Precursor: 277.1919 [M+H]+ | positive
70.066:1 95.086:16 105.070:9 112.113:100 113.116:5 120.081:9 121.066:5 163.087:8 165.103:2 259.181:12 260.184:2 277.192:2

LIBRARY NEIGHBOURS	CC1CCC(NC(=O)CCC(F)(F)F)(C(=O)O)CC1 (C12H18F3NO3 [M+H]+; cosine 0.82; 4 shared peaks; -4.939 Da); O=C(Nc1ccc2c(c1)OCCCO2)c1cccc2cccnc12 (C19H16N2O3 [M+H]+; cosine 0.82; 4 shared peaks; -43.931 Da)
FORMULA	C16H24N2O2
PRECURSOR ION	C16H25N2O2+
FRAGMENTS	259.181 C16H23N2O+, 163.087 C9H11N2O+, 121.066 C8H9O+, 120.081 C8H10N+, 112.113 C7H14N+, 105.070 C8H9+, 95.086 C7H11+
SMILES	CCC1(CNC(=O)NCc2cccc(CO)c2)CCC1
INSTRUMENT	Bruker timsTOF Pro 2
COLLISION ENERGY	20 eV
CCS	169.5
